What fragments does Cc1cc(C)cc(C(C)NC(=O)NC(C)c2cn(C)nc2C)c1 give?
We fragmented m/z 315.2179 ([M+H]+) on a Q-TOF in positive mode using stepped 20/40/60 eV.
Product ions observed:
70.0283 4
82.0648 4
97.0762 28
105.0702 2
123.0920 100
133.1016 9
166.0979 11
315.2187 18
CCS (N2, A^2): 179.3
